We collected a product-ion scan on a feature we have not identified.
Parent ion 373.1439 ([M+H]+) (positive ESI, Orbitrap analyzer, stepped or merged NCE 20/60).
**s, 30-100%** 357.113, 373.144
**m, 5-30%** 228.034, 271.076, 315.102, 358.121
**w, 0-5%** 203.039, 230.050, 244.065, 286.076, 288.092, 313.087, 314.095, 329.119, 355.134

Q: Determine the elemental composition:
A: C17H20N6O2S
Q: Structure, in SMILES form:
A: CC(C)(O)c1cc2nc(-c3cnc(N)nc3)nc(N3CCOCC3)c2s1
